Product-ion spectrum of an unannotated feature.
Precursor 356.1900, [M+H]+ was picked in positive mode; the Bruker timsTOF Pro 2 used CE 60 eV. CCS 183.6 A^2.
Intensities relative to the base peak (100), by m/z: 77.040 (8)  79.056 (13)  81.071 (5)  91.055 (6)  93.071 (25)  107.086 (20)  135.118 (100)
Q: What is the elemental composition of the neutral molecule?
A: C18H29NO4S
Q: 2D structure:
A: CC1OCCC1S(=O)(=O)C(C)C(=O)NC12CC3CC(CC(C3)C1)C2
